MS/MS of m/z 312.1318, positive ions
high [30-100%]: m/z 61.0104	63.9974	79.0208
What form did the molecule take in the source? [M+Na]+. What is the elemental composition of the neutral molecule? C15H19N3O3. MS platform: Orbitrap ID-X. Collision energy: NCE 60%.
